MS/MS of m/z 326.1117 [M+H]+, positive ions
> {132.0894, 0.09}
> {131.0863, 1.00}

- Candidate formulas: C15H14F3N3O2 (+1.9 ppm), C9H19N5O6S (-3.6 ppm), C15H20ClN3OS (+8.8 ppm), C8H19F3N3O5P (+9.2 ppm), C14H20N3O2PS (+9.3 ppm); 58 CHNOPSFCl formulas within 10 ppm
- What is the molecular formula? C15H14F3N3O2
- Structure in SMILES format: c12ccccc1C(C(=O)NCc1nc(C(F)(F)F)no1)CCC2
- Which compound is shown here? N-{[3-(trifluoromethyl)-1,2,4-oxadiazol-5-yl]methyl}-1,2,3,4-tetrahydronaphthalene-1-carboxamide
- Instrument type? Bruker timsTOF Pro 2
- Energy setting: 20 eV
- CCS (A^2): 173.0
